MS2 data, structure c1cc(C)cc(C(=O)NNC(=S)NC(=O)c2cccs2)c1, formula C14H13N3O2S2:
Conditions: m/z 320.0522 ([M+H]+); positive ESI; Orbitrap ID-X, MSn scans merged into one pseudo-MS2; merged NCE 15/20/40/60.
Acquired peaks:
{91.054, 100}
{119.049, 79}
{65.038, 76}
{109.065, 30}
{119.060, 15}
{63.023, 4}
{41.039, 3}
{110.990, 2}
{151.087, 2}
